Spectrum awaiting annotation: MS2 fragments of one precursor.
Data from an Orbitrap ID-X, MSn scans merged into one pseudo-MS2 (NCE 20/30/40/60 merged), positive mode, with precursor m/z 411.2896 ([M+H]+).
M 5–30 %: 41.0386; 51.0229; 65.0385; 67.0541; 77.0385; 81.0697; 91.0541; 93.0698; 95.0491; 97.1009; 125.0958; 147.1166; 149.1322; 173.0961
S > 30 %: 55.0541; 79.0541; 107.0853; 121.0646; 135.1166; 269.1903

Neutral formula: C27H38O3. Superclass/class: Lipids and lipid-like molecules > Steroids and steroid derivatives > Steroid esters. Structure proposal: CC12C=CC(=O)C=C1CCC1C2CCC2(C)C(OC(=O)CCC3CCCC3)CCC12. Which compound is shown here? Boldenone Cypionate.
